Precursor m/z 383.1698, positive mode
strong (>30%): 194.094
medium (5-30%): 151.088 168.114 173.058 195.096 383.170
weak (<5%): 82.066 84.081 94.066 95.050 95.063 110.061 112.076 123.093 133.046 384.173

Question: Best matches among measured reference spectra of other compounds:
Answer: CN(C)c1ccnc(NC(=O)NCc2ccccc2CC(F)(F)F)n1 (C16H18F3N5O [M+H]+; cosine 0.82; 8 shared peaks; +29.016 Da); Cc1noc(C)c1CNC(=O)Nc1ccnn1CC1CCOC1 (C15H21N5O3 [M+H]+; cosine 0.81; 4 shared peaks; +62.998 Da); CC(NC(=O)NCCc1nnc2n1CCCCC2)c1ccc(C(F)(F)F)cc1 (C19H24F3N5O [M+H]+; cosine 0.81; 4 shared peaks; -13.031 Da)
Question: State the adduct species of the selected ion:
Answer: [M+H]+
Question: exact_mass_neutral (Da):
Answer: 382.1617
Question: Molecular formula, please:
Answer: C18H21F3N4O2
Question: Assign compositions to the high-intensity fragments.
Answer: 194.094 C9H12N3O2+; 173.058 C9H8F3+; 84.081 C5H10N+
Question: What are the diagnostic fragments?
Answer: 84.081 = tetrahydropyridinium (piperidine type)
Question: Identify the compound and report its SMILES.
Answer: Cc1noc(C2CCN(C(=O)NCc3ccc(C(F)(F)F)cc3C)CC2)n1
Question: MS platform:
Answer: Bruker timsTOF Pro 2
Question: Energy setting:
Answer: stepped 20/40/60 eV
Question: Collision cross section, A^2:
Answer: 184.8
